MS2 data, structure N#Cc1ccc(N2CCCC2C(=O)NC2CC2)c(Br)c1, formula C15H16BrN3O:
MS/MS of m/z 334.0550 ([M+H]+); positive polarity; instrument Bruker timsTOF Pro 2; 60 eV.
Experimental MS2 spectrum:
mz,intensity,formula
100.0184,8,C7H2N+
142.0528,6,C9H6N2+
155.0609,27,C10H7N2+
169.0764,15,C11H9N2+
179.9450,67,C7H3BrN+
206.9561,100,C8H4BrN2+
207.9519,56,
249.0022,21,C11H10BrN2+
Collision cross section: 169.5
